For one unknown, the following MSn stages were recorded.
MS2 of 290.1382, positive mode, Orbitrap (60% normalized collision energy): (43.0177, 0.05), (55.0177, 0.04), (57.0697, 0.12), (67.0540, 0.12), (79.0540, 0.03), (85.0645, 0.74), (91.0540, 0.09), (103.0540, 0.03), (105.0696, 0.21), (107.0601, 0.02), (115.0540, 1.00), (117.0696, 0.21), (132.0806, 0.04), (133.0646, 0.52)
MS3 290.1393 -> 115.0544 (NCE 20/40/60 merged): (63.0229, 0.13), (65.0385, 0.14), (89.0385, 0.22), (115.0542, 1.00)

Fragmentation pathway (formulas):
C16H20NO4+ -(C7H13NO4)-> C9H7+
Adduct: [M+H]+
Formula: C16H19NO4
Smiles: O=C(NC1(C(=O)O)CCc2ccccc21)C1CCCCO1
